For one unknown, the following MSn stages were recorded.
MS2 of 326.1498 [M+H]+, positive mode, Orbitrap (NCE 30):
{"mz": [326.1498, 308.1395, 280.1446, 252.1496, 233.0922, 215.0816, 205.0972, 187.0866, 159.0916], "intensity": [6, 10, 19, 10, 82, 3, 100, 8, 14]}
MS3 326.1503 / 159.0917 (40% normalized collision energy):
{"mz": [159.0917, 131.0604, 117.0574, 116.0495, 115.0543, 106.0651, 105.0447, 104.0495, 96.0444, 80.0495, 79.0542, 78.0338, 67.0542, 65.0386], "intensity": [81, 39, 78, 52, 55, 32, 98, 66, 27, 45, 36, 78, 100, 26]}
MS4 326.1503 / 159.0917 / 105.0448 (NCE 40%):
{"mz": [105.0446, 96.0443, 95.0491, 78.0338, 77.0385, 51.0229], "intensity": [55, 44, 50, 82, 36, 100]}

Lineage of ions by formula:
C18H20N3O3+, minus C8H9NO3 gives C10H11N2+, minus C4H6 gives C6H5N2+
1. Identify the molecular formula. C18H19N3O3
2. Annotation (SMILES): C(=O)(Nc1ccccc1)C1CCCN(c2cccc(C(=O)O)n2)C1
